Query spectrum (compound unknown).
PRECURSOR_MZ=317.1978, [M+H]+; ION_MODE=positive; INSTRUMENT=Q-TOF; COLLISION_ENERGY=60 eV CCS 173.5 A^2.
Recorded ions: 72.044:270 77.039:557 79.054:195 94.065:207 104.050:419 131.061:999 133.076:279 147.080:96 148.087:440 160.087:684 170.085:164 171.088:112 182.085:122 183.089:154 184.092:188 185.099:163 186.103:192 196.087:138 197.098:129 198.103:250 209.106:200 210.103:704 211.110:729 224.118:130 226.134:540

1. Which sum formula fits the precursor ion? C17H25N4O2+
2. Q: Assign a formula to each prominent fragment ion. 226.134 C14H16N3+; 210.103 C13H12N3+; 160.087 C9H10N3+; 148.087 C8H10N3+; 133.076 C8H9N2+; 131.061 C8H7N2+; 104.050 C7H6N+; 77.039 C6H5+
3. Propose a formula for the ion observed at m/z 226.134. C14H16N3+
4. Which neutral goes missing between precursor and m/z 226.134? C3H9NO2
5. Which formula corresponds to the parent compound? C17H24N4O2
6. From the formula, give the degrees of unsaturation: 8
7. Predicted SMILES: Cc1cc(C)c(C#N)c(N2CCCC(O)(CC(=O)N(C)C)C2)n1
